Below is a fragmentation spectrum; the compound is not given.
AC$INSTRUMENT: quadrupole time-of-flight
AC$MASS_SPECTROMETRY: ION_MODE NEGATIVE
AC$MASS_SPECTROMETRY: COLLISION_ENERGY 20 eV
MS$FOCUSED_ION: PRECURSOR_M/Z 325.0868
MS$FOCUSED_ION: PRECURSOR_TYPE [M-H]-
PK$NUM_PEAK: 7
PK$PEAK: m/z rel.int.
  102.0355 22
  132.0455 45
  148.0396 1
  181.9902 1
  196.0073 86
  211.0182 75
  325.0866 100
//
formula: C14H18N2O5S
smiles: COc1cc(C#N)ccc1S(=O)(=O)NC(CC(C)C)C(=O)O
name: (2S)-2-(4-cyano-2-methoxybenzenesulfonamido)-4-methylpentanoic acid
